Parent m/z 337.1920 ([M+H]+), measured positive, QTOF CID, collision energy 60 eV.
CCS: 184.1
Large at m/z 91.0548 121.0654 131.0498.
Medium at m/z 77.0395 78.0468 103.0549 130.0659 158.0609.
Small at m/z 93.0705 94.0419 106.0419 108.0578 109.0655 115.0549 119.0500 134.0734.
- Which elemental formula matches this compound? C21H24N2O2
- Detected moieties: methoxy, tertiary amine, benzene ring, pyridine
- Compound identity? 3-({[1-(3-methoxyphenyl)propyl](methyl)amino}methyl)-1,2-dihydroisoquinolin-1-one
- Predicted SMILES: CCC(c1cccc(OC)c1)N(C)Cc1cc2ccccc2c(=O)[nH]1
